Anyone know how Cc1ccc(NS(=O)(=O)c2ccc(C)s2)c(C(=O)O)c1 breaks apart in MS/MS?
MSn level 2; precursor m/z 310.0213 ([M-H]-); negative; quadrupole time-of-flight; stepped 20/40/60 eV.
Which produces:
96.004|8 C5H4S-
97.012|19 C5H5S-
105.059|13 C7H7N-
111.015|14
149.049|5 C8H7NO2-
168.083|3
202.070|6
266.031|100 C12H12NO2S2-
310.021|75 C13H12NO4S2-
CCS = 167.0
